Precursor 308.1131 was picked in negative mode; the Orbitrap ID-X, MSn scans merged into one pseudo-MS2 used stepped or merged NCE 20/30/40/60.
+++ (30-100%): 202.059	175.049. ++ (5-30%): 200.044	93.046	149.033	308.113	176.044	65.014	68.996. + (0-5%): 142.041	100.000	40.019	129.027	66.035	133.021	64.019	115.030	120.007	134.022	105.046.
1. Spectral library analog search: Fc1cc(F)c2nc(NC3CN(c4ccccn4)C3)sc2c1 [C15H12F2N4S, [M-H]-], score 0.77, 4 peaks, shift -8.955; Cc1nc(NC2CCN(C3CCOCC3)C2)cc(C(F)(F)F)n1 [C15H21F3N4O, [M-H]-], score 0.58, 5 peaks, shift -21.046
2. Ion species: [M-H]-
3. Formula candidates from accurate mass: C10H20ClN5O4 (0.0 ppm), C14H14F3N5 (+0.8 ppm), C11H16ClN9 (-4.3 ppm), C11H21ClFN5S (+4.4 ppm); 11 CHNOPSFCl formulas within 5 ppm
4. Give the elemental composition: C14H14F3N5
5. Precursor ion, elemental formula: C14H13F3N5-
6. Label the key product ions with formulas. 202.059 C8H7F3N3-, 200.044 C8H5F3N3-, 175.049 C7H6F3N2-
7. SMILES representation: Cc1nc(NC2CN(c3ccccn3)C2)cc(C(F)(F)F)n1
